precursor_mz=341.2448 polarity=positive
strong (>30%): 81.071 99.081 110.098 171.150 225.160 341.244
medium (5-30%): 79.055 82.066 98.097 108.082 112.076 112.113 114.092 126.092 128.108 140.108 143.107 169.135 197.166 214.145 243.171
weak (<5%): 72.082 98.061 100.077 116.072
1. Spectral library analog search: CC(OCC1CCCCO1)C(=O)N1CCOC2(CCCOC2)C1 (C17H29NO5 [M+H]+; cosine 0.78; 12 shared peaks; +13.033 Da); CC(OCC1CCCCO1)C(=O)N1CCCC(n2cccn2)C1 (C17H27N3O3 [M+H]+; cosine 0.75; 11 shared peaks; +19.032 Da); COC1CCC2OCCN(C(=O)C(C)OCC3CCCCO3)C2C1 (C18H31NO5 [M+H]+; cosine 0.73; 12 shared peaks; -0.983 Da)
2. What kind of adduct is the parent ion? [M+H]+
3. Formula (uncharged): C18H32N2O4
4. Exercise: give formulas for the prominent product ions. 225.160 C12H21N2O2+; 171.150 C9H19N2O+; 110.098 C7H12N+; 99.081 C6H11O+; 81.071 C6H9+
5. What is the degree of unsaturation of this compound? 4
6. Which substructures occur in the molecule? amide; tertiary amine; piperidine; morpholine
7. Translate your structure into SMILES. CCN1CCC2OCCN(C(=O)C(C)OCC3CCCCO3)C2C1
8. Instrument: Bruker timsTOF Pro 2
9. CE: 40 eV
